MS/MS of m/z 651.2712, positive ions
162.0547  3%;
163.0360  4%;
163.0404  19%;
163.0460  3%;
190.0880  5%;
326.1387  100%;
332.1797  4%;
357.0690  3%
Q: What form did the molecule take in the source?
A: [2M+H]+
Q: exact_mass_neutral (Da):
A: 325.1314
Q: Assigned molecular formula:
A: C19H19NO4
Q: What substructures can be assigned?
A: amide, phenol, benzene ring
Q: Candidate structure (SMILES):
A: CC1CCN(C(=O)c2ccc3c(c2)OCCO3)c2c(O)cccc21
Q: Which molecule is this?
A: 1-(2,3-dihydro-1,4-benzodioxine-6-carbonyl)-4-methyl-1,2,3,4-tetrahydroquinolin-8-ol
Q: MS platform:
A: Bruker timsTOF Pro 2
Q: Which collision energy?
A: 20/40/60 eV combined
Q: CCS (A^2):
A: 238.7
